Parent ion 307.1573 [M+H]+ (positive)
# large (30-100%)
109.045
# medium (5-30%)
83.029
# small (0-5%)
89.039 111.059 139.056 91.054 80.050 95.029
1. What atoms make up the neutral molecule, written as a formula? C15H19FN4O2
2. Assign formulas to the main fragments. 109.045 C7H6F+; 89.039 C7H5+; 83.029 C5H4F+
3. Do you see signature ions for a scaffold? 109.045 = fluorobenzyl
4. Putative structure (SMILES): C1C(OC)C(c2c[nH]nn2)CN1Cc1cc(F)ccc1OC
5. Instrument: Bruker timsTOF Pro 2
6. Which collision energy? 60 eV
7. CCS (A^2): 167.1
